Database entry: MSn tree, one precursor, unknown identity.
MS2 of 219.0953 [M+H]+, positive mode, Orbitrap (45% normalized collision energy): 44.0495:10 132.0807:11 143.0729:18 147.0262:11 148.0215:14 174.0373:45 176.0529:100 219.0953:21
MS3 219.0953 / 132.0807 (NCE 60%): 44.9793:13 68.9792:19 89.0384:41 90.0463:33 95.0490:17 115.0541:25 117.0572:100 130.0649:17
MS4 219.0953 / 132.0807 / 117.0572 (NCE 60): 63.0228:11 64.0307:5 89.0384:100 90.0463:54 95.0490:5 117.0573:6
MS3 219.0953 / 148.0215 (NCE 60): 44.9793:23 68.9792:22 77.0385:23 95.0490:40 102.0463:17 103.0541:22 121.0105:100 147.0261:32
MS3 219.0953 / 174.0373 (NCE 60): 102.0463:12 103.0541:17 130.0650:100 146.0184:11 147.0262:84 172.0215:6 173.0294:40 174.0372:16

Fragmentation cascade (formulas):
C12H15N2S+, minus C4H9N gives C8H6NS+
C12H15N2S+, minus C2H7N gives C10H8NS+
{"formula": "C12H14N2S", "name": "1-(Benzo[b]thiophen-4-yl)piperazine", "smiles": "c1cc(N2CCNCC2)c2ccsc2c1"}
